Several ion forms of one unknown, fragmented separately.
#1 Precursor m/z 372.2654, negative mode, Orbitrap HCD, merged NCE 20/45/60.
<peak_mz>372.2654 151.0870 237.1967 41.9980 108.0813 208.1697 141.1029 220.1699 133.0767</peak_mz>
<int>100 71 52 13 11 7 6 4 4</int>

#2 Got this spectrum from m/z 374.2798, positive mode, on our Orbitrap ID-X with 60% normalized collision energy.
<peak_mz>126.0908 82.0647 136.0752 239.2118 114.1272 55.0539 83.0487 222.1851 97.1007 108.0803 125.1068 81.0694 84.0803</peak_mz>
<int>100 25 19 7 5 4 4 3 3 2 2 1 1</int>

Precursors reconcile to 373.2727 from 372.2654 as [M-H]-; 373.2725 from 374.2798 as [M+H]+.
Write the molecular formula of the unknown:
C22H35N3O2
Formula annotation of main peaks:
from the [M-H]- precursor, 237.1967 C14H25N2O-, 208.1697 C13H22NO-, 151.0870 C8H11N2O-, 108.0813 C7H10N-, 41.9980 CNO-
Which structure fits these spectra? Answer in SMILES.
Cc1[nH]c(C(=O)N2CCC(CC(=O)NC3CCCCCC3)CC2)c(C)c1C
